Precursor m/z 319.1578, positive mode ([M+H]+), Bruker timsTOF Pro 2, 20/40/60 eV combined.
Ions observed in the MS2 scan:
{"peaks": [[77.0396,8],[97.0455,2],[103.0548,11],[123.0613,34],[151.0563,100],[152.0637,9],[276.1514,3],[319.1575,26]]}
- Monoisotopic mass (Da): 318.1492
- What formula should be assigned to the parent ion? C16H20FN4O2+
- What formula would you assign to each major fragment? 151.0563 C9H8FO+; 123.0613 C8H8F+
- Annotate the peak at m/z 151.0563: C9H8FO+
- Which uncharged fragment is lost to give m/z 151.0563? C7H12N4O
- MolecularFormula: C16H19FN4O2
- Unsaturation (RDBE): 9
- Functional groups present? amide, aniline nitrogen, benzene ring, piperidine, aryl fluoride
- Give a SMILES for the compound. Cc1cc(C(=O)N2CCCC(c3nnc(N)o3)C2)cc(C)c1F
- Compound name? 5-[1-(4-fluoro-3,5-dimethylbenzoyl)piperidin-3-yl]-1,3,4-oxadiazol-2-amine
